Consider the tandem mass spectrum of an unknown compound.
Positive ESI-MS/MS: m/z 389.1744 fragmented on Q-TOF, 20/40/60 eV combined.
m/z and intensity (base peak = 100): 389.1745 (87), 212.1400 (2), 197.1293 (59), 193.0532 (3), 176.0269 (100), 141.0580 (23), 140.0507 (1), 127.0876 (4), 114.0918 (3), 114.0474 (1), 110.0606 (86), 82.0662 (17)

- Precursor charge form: [M+H]+
- Suggest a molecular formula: C20H25ClN4O2
- Output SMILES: N1(CCN2CCOCC2)CC(NCc2ccc(Cl)c3cccnc23)CC1=O
